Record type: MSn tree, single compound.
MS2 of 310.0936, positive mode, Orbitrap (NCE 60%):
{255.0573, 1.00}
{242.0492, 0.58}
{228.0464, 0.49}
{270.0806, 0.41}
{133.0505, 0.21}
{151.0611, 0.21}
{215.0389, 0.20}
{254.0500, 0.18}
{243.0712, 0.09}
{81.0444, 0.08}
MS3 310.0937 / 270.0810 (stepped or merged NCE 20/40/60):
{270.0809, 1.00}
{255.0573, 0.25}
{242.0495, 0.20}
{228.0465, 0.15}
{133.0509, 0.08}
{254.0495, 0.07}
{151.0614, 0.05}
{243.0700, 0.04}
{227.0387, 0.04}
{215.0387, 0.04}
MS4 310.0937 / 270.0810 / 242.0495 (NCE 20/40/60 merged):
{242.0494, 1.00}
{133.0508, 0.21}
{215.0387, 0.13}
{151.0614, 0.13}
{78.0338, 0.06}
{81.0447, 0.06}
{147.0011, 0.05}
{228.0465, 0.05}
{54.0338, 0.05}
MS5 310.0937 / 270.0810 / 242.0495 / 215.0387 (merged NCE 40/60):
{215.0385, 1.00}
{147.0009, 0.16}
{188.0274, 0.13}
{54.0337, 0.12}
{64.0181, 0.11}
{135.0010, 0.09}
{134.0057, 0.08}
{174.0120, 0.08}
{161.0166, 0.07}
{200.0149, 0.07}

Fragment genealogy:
C13H14F2N5S+, minus F2H2 gives C13H12N5S+, minus C2H4 gives C11H8N5S+, minus CHN gives C10H7N4S+
ADDUCT: [M+H]+
FORMULA: C13H13F2N5S
SMILES: CCc1cc2c(Nc3cnn(C)c3C(F)F)ncnc2s1
